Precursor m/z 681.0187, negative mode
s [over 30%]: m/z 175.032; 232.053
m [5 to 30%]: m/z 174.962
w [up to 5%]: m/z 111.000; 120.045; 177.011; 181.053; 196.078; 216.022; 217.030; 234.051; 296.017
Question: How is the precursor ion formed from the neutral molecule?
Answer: [2M-H]-
Question: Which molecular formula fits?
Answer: C14H12ClNO5S
Question: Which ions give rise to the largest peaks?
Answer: 174.962 C6H4ClO2S-
Question: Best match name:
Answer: 2-chloro-4-[(3-hydroxyphenyl)(methyl)sulfamoyl]benzoic acid
Question: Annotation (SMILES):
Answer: CN(c1cccc(O)c1)S(=O)(=O)c1ccc(C(=O)O)c(Cl)c1
Question: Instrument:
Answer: Bruker timsTOF Pro 2
Question: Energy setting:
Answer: 60 eV
Question: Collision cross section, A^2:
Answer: 229.2
